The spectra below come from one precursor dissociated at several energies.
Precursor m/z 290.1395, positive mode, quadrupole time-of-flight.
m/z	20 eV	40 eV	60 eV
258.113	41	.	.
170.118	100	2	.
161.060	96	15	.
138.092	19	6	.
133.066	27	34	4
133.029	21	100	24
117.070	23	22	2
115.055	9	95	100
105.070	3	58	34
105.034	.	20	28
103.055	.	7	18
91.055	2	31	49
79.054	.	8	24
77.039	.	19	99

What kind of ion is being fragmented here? [M+H]+. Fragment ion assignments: 258.113 C15H16NO3+; 161.060 C10H9O2+; 133.066 C9H9O+; 133.029 C8H5O2+; 117.070 C9H9+; 115.055 C9H7+; 105.070 C8H9+; 105.034 C7H5O+. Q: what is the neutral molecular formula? C16H19NO4. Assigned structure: COC(=O)C1(CNC(=O)c2ccccc2OC2CC2)CC1.
